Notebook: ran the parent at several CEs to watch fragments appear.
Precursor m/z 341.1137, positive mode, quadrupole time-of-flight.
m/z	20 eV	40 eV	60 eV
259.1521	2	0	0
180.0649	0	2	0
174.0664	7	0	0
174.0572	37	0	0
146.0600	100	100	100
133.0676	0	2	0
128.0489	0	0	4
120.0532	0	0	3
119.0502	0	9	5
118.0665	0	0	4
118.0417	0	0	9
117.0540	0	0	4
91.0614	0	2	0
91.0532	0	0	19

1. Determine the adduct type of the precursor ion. [M+H]+
2. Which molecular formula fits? C18H16N2O5
3. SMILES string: O=C(O)COc1cccc(NC(=O)CN2Cc3ccccc3C2=O)c1
4. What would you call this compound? 2-{3-[2-(1-oxo-2,3-dihydro-1H-isoindol-2-yl)acetamido]phenoxy}acetic acid
